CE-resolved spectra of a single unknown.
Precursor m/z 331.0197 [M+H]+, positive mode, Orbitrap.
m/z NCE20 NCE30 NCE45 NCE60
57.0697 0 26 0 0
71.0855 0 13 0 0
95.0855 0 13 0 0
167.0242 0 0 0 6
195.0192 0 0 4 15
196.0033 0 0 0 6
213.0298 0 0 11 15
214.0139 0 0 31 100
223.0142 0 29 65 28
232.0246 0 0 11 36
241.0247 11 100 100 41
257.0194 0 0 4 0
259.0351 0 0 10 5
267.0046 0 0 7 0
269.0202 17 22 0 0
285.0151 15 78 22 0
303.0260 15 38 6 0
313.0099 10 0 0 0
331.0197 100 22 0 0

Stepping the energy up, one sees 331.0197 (C14H7N2O8+) lose its lead to 214.0139 (C11H4NO4+).
formula	C14H6N2O8
class	Quinolines and derivatives / Pyrroloquinolines
smiles	O=C(O)c1cc(C(=O)O)c2c(n1)C(=O)C(=O)c1cc(C(=O)O)[nH]c1-2
name	pyrroloquinoline quinone
